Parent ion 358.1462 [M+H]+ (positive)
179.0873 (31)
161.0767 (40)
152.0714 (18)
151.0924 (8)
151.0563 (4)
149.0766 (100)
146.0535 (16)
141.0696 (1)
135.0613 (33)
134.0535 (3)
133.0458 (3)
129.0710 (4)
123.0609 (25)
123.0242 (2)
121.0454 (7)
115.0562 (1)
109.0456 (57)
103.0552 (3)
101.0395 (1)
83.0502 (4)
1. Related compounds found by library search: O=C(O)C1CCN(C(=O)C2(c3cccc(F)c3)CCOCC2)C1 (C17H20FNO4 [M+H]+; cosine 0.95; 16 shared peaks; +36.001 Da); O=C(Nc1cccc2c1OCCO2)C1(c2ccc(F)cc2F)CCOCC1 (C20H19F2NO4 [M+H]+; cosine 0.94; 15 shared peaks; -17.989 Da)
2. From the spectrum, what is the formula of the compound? C20H20FNO4
3. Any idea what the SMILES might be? O=C(Nc1cccc2c1OCCO2)C1(c2cccc(F)c2)CCOCC1
4. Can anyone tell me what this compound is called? N-(2,3-dihydro-1,4-benzodioxin-5-yl)-4-(3-fluorophenyl)oxane-4-carboxamide
5. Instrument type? Bruker timsTOF Pro 2
6. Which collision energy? 40 eV
